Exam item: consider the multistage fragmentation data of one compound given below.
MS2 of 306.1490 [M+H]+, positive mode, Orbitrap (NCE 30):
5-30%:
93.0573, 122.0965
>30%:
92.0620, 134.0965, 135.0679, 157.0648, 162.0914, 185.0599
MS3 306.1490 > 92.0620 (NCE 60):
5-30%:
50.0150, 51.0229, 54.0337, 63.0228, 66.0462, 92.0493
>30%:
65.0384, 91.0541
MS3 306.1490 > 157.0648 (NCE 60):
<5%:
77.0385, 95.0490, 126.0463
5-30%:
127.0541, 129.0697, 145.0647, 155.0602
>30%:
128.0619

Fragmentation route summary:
C20H20NO2+ -(C9H11NO)-> C11H9O+
1. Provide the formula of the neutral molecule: C20H19NO2
2. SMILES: CCN(C(=O)COc1cccc2ccccc12)c1ccccc1
